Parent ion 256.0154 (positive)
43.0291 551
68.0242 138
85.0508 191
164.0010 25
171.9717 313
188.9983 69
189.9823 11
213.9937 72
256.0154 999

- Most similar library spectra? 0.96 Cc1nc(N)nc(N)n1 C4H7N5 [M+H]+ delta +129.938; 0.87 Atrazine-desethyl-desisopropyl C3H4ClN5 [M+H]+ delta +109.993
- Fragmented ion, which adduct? [M+H]+
- Formulas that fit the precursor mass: C9H7Cl2N5 (+1.1 ppm), C14H6ClNO2 (-2.3 ppm), C7H5F4N3OS (-3.2 ppm), C9H3F2N3O4 (-4.1 ppm), C7H6ClN7S (-5.0 ppm); 13 CHNOPSFCl formulas within 5 ppm
- Molecular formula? C9H7Cl2N5
- What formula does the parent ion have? C9H8Cl2N5+
- To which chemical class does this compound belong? Halobenzenes
- Putative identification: Irsogladine
- What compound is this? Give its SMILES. Nc1nc(N)nc(-c2cc(Cl)ccc2Cl)n1
- MS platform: Orbitrap ID-X
- Which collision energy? merged NCE 20/45/60
